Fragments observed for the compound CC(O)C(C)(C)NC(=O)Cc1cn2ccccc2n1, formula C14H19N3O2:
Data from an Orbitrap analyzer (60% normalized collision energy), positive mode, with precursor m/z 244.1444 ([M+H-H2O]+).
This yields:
41.0384 <6> [C3H5+]
45.0333 <5> [C2H5O+]
69.0695 <17> [C5H9+]
86.0960 <3> [C5H12N+]
87.0801 <4> [C5H11O+]
105.0443 <15>
131.0600 <100> [C8H7N2+]
158.0708 <19> [C9H8N3+]
